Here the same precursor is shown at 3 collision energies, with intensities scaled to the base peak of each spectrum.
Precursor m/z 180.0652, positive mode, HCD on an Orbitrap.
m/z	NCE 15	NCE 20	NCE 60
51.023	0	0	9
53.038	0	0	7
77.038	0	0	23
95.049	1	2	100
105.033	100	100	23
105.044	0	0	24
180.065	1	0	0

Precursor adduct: [M+H]+. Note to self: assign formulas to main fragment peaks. 105.033 C7H5O+, 77.038 C6H5+. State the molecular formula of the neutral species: C9H9NO3. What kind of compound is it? Benzenoids > Benzene and substituted derivatives > Benzoic acids and derivatives. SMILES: O=C(O)CNC(=O)c1ccccc1. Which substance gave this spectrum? Hippuric acid.
